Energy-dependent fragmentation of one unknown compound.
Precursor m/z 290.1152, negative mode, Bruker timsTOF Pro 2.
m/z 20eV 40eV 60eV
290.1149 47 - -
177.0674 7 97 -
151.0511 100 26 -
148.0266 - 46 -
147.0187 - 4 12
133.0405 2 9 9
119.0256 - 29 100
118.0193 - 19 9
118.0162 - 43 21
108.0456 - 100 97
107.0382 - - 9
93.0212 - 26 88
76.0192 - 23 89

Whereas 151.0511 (C7H7N2O2-) is the most intense fragment under gentle conditions, 119.0256 (C6H3N2O-) prevails under harsh ones.
1. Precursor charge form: [M-H]-
2. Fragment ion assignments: 177.0674 C9H9N2O2-; 151.0511 C7H7N2O2-; 148.0266 C7H4N2O2-; 119.0256 C6H3N2O-; 118.0193 C6H2N2O-; 108.0456 C6H6NO-; 76.0192 C5H2N-
3. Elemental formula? C14H17N3O4
4. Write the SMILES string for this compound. COc1ccc(C(=O)NC2CC(=O)N(C(C)C)C2=O)cn1
5. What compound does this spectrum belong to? N-[2,5-dioxo-1-(propan-2-yl)pyrrolidin-3-yl]-6-methoxypyridine-3-carboxamide
